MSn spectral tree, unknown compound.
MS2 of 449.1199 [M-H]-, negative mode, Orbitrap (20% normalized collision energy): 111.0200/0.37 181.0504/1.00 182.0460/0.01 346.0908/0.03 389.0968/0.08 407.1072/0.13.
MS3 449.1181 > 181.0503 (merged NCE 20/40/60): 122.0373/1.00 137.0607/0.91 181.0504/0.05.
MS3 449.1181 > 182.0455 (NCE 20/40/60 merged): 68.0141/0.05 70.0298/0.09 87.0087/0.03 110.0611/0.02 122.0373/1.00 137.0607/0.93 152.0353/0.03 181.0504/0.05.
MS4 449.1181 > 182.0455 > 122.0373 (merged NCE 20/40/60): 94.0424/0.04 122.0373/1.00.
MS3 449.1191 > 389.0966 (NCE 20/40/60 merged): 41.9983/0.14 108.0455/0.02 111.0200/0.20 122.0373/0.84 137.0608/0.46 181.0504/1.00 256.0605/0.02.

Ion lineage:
C20H21N2O10- -(C11H12N2O6)-> C9H9O4-
C20H21N2O10- -(C12H13NO6)-> C8H8NO4- -(CH2NO2)-> C7H6O2-
C20H21N2O10- -(C2H4O2)-> C18H17N2O8-
Question: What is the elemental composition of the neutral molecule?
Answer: C20H22N2O10
Question: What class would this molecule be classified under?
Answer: Nucleosides, nucleotides, and analogues / Pyrimidine nucleosides
Question: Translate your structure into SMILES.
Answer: COc1cc(O)cc(C)c1C(=O)OC1C(CO)OC(n2ccc(=O)[nH]c2=O)C1OC(C)=O
Question: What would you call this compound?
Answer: kipukasin B
Question: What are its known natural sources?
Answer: Aspergillus versicolor
